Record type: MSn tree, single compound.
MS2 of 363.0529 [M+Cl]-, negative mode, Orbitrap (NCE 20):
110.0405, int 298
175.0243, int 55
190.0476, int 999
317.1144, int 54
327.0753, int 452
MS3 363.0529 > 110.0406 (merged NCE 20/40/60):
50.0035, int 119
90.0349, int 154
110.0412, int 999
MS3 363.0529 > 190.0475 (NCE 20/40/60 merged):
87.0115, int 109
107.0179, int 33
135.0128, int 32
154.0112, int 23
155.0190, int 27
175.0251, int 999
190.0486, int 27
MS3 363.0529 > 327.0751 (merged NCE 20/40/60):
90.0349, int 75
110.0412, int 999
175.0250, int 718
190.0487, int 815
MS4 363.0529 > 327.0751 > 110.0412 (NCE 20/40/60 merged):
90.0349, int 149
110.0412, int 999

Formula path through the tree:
C15H12ClF4N2O2- -(C9H7ClF3NO2)-> C6H5FN-
C15H12ClF4N2O2- -(ClH)-> C15H11F4N2O2- -(C9H6F3NO2)-> C6H5FN-
FORMULA	C15H12F4N2O2
SMILES	COc1ccc(C(F)(F)F)cc1NC(=O)Nc1ccccc1F
